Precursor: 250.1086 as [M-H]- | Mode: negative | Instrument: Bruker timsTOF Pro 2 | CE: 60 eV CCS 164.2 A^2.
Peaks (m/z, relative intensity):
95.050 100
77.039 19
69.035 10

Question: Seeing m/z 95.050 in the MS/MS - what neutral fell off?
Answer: C7H9NO3
Question: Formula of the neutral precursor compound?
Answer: C13H17NO4
Question: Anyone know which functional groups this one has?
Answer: carboxylic acid, amide, piperidine, furan
Question: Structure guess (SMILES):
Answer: CCc1ccc(C(=O)N2CCCC(C(=O)O)C2)o1
